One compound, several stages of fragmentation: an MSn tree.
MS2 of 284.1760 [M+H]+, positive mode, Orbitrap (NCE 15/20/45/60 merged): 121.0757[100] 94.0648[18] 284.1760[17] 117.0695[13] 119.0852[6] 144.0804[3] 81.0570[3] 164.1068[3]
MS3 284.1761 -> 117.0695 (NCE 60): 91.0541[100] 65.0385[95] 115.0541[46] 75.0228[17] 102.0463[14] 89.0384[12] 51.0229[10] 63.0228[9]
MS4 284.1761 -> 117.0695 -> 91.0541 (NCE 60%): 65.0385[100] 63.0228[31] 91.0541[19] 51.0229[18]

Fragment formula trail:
C17H22N3O+ -(C8H13N3O)-> C9H9+ -(C2H2)-> C7H7+
- Formula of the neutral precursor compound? C17H21N3O
- SMILES: CCc1cccc(CC(=O)NC2CCCc3cn[nH]c32)c1
